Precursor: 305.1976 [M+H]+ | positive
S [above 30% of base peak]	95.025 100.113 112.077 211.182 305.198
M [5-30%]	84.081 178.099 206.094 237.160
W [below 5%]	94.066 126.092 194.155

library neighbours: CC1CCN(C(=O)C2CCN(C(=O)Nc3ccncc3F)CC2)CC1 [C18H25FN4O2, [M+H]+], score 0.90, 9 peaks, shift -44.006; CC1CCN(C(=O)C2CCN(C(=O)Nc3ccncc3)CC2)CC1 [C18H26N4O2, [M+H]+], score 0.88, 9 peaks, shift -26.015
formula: C16H24N4O2
groups: amide; piperidine; pyrazole
smiles: CC1CCN(C(=O)C2CCN(C(=O)c3cn[nH]c3)CC2)CC1
instrument: Bruker timsTOF Pro 2
collision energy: 20/40/60 eV combined
ccs: 174.1
